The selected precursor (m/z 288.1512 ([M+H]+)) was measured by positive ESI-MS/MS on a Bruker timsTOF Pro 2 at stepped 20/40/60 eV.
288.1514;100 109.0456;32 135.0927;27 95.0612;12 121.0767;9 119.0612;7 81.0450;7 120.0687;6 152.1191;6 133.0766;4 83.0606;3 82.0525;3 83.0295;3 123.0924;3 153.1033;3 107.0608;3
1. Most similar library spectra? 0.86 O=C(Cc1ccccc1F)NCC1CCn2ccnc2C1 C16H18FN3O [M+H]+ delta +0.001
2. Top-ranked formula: C16H18FN3O
3. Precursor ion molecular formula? C16H19FN3O+
4. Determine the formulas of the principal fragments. 120.0687 C7H8N2+, 109.0456 C7H6F+, 81.0450 C4H5N2+
5. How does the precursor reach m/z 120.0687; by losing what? C9H11FNO
6. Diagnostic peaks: 109.0456 = fluorobenzyl
7. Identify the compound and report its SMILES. O=C(Cc1ccccc1F)NCC1CCc2nccn2C1
